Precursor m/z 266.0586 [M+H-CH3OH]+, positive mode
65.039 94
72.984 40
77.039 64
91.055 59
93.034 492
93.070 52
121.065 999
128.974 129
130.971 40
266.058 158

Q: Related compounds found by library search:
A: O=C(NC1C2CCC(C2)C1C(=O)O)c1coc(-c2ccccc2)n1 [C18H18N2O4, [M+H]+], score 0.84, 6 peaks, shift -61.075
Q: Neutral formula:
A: C14H16ClNO4
Q: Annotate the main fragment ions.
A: 128.974 C5H2ClO2+; 121.065 C8H9O+; 93.070 C7H9+; 93.034 C6H5O+; 91.055 C7H7+; 77.039 C6H5+; 72.984 C3H2Cl+; 65.039 C5H5+
Q: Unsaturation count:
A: 7
Q: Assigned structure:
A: O=C(NC1C2CCC(C2)C1C(=O)OC)c1ccc(Cl)o1
Q: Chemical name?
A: methyl 3-(5-chlorofuran-2-amido)bicyclo[2.2.1]heptane-2-carboxylate
Q: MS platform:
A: Bruker timsTOF Pro 2
Q: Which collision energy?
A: 20/40/60 eV combined
Q: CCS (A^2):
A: 155.9
